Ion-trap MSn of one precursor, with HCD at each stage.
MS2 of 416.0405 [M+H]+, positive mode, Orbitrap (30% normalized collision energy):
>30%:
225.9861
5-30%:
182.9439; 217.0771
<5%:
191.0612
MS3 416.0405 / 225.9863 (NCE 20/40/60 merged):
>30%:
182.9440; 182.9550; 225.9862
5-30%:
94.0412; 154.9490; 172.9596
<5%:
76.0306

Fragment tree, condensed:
C19H16BrFN3O2+, minus C10H7FN2O gives C9H9BrNO+
1. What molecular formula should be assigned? C19H15BrFN3O2
2. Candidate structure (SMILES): O=C(NCCn1nc(-c2ccc(F)cc2)ccc1=O)c1cccc(Br)c1
